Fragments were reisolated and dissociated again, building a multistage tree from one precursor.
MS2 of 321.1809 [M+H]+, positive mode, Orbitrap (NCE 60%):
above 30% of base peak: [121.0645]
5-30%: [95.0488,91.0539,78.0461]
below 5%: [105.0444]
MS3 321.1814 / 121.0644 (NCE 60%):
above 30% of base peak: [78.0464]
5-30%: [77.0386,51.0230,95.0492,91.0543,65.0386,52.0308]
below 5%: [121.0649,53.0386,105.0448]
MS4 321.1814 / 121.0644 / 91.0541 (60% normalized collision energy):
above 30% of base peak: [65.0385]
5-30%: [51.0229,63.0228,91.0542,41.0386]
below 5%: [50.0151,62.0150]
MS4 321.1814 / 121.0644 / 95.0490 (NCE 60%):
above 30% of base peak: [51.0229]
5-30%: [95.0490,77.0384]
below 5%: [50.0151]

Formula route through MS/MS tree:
C17H25N2O4+, minus C9H16N2O3 gives C8H9O+, minus CH2O gives C7H7+
C17H25N2O4+, minus C9H16N2O3 gives C8H9O+, minus C2H2 gives C6H7O+
Composition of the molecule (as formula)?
C17H24N2O4
Proposed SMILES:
CN(C)C(=O)C1CCCN1C(=O)COCc1ccc(OC)cc1
